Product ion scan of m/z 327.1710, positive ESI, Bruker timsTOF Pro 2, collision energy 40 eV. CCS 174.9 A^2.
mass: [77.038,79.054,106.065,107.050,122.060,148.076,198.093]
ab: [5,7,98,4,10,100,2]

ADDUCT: [M+H]+
FORMULA: C19H22N2O3
SMILES: CC(=O)Nc1cccc(COc2cccc(NC(=O)C(C)C)c2)c1
